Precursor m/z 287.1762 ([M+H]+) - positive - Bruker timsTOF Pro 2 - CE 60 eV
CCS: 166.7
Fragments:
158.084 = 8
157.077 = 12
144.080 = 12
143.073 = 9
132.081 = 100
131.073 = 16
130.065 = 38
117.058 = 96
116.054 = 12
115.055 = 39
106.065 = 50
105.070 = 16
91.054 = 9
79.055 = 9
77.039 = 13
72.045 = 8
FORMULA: C17H22N2O2
SMILES: O=C1Nc2ccccc2CCC1N1CCOCC2(CC2)C1
NAME: 3-{5-oxa-8-azaspiro[2.6]nonan-8-yl}-2,3,4,5-tetrahydro-1H-1-benzazepin-2-one
